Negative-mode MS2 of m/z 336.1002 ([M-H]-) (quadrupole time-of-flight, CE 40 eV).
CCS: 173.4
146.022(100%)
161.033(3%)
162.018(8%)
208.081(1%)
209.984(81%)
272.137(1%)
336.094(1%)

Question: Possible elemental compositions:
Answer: C13H18F3N3O2S (+0.9 ppm), C16H20FN3S2 (-2.3 ppm), C8H21F2N5O3S2 (+6.2 ppm), C13H13F2N7O2 (-7.1 ppm); 68 CHNOPSFCl formulas within 10 ppm
Question: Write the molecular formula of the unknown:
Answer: C13H18F3N3O2S
Question: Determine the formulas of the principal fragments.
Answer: 209.984 C6H3F3NO2S-, 146.022 C6H3F3N-
Question: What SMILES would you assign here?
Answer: CN(C)C(CNS(=O)(=O)c1ccc(C(F)(F)F)nc1)C1CC1
